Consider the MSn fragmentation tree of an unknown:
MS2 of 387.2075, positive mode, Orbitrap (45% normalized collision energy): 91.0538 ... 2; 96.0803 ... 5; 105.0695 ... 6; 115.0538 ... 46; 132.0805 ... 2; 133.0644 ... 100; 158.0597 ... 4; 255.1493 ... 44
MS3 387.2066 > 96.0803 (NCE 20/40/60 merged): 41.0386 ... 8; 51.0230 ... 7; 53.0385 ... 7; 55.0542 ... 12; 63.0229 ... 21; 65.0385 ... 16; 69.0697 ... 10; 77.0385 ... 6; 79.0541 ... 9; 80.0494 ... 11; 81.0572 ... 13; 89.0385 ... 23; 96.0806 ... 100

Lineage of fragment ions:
C25H27N2O2+ -(C19H17NO2)-> C6H10N+
Question: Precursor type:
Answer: [M+H]+
Question: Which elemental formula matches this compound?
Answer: C25H26N2O2
Question: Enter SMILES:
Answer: CCC(CC)(C1=NC2c3ccccc3CC2O1)C1=NC2c3ccccc3CC2O1
